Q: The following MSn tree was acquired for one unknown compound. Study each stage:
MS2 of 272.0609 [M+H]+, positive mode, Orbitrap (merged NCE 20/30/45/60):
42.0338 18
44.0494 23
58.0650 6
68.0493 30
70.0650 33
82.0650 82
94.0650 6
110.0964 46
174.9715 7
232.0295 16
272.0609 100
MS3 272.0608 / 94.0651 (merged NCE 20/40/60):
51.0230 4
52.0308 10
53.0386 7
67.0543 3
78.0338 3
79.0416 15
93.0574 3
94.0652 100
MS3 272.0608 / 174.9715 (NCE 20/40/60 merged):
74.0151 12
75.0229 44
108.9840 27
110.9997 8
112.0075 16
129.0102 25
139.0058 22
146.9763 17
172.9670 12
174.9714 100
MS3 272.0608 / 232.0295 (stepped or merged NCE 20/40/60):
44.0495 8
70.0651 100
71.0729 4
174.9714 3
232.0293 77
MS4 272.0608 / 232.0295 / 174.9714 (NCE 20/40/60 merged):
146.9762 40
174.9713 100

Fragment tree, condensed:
C13H16Cl2NO+, minus C7H8Cl2O gives C6H8N+
C13H16Cl2NO+, minus C6H11N gives C7H5Cl2O+
C13H16Cl2NO+, minus C3H4 gives C10H12Cl2NO+, minus C3H7N gives C7H5Cl2O+
FORMULA: C13H15Cl2NO
CLASS: Benzene and substituted derivatives / Halobenzenes
SMILES: C#CCN(C)CCCOc1ccc(Cl)cc1Cl
NAME: Clorgiline
